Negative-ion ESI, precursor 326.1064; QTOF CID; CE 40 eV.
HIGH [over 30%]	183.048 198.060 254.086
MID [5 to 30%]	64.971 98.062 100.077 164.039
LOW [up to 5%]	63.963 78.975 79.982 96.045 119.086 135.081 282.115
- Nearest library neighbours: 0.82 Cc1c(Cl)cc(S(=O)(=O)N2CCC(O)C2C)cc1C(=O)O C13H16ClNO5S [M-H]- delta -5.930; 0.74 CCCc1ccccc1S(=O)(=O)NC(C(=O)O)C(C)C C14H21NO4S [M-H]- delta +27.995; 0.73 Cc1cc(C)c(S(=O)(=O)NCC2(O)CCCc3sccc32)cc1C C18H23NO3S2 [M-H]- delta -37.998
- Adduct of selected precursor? [M-H]-
- State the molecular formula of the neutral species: C15H21NO5S
- Formula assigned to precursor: C15H20NO5S-
- What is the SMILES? CC(C)c1ccc(C(=O)O)cc1S(=O)(=O)N1CCC(O)C1C
